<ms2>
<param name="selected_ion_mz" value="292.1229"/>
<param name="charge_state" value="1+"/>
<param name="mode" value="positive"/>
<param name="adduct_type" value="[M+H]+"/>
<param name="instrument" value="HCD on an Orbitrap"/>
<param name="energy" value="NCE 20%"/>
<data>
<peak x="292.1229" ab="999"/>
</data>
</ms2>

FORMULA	C13H17N5OS
